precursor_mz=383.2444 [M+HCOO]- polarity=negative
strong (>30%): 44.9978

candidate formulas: C20H34O4 (+1.4 ppm), C18H36F2OS (+2.1 ppm), C21H30N4 (-2.5 ppm); 8 CHNOPSFCl formulas within 5 ppm
formula: C20H34O4
rdbe: 4
smiles: CC(CO)C1CCC2(C)CC3C(CO)CC(O)C3C(C)(O)CC=C12
name: 17-hydroxycyclooctatin, (rel)-
instrument: Orbitrap ID-X
collision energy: NCE 20
